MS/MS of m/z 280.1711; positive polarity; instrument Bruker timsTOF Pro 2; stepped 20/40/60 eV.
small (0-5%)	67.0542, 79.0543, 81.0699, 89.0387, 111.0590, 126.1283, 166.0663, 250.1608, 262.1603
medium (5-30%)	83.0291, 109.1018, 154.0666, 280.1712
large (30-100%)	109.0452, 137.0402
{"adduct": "[M+H]+", "neutral_mass": "279.1635", "formula": "C16H22FNO2", "smiles": "Cc1ccc(F)cc1C(=O)NCCC1CCOC(C)C1", "name": "5-fluoro-2-methyl-N-[2-(2-methyloxan-4-yl)ethyl]benzamide"}
